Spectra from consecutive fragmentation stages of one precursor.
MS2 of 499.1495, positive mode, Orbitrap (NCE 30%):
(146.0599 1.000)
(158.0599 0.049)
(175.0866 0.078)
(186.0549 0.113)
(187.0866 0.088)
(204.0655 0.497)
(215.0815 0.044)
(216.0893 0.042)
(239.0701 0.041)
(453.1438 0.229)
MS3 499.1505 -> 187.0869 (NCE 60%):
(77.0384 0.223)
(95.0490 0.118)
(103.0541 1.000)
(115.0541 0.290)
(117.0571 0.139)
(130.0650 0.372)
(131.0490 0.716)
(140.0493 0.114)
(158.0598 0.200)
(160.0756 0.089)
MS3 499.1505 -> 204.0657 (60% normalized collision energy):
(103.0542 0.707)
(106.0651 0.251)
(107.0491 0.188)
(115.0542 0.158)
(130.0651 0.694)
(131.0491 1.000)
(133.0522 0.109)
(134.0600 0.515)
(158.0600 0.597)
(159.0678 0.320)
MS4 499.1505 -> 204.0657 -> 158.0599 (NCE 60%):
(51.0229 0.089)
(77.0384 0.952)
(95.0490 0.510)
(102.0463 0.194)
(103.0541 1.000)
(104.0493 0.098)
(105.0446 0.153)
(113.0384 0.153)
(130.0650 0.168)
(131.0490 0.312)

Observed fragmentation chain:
C28H23N2O7+ -(C17H12O6)-> C11H11N2O+
C28H23N2O7+ -(C17H13NO4)-> C11H10NO3+ -(CH2O2)-> C10H8NO+
Adduct: [M+H]+
Formula: C28H22N2O7
Class: Phenylpropanoids and polyketides > Neoflavonoids > Neoflavones
Smiles: O=C(COc1ccc2c(-c3ccccc3)cc(=O)oc2c1)NC(Cc1c[nH]c2ccc(O)cc12)C(=O)O
Name: EiM07-29406
